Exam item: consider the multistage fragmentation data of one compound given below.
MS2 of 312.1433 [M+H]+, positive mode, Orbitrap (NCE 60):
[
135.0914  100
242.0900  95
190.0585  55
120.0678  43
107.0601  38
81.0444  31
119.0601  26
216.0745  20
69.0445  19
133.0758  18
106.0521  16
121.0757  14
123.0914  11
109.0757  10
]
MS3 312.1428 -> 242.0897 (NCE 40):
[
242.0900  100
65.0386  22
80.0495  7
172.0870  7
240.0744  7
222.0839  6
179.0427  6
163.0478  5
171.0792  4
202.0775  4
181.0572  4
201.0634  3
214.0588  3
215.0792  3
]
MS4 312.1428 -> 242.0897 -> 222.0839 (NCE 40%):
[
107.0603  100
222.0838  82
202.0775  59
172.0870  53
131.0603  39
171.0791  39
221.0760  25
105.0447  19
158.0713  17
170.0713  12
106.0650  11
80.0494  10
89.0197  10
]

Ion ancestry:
C14H17F3N5+ -(C3H6N2)-> C11H11F3N3+ -(FH)-> C11H10F2N3+
FORMULA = C14H16F3N5
SMILES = Cc1cc(C(F)(F)F)nc(N2CCC(c3ncc[nH]3)CC2)n1
